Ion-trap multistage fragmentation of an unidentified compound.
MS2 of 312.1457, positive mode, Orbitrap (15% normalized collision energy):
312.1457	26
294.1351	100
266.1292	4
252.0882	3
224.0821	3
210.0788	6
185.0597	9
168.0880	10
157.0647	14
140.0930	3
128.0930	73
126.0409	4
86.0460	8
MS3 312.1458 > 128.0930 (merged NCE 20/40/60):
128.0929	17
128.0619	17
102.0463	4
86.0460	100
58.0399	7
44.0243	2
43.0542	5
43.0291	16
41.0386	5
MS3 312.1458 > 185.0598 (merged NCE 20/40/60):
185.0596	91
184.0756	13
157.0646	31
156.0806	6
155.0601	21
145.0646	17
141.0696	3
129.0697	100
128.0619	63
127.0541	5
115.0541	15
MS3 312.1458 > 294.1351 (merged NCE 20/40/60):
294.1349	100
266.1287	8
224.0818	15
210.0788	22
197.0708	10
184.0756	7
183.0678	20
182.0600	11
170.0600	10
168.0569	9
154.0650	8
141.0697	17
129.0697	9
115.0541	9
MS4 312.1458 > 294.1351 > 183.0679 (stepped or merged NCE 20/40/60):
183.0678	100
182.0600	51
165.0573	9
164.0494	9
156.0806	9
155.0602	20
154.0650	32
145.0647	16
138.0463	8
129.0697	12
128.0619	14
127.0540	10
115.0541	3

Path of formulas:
C16H18N5O2+ -(C12H8O2)-> C4H10N5+
C16H18N5O2+ -(C4H9N5)-> C12H9O2+
C16H18N5O2+ -(H2O)-> C16H16N5O+ -(C4H7N4)-> C12H9NO+
adduct	[M+H]+
formula	C16H17N5O2
smiles	CCCn1nnc(NC(=O)COc2ccc3ccccc3c2)n1
name	2-(2-naphthyloxy)-N-(2-propyl-2H-tetraazol-5-yl)acetamide
